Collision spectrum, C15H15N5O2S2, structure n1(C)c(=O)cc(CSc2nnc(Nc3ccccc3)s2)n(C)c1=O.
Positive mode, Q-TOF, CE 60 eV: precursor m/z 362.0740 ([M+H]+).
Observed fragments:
(77.0387, 69.1)[C6H5+] (92.0497, 13.0)[C6H6N+] (97.0525, 12.0) (109.0110, 35.3) (118.0527, 14.5) (119.0606, 21.5) (125.0713, 27.4)[C6H9N2O+] (128.0167, 12.3) (135.0140, 20.1) (136.0219, 100.0) (140.0582, 22.6) (141.0660, 20.5)[C6H9N2O2+] (150.0248, 19.8) (155.0812, 13.0)[C7H11N2O2+] (178.0439, 16.4)[C8H8N3S+] (185.0384, 15.6)
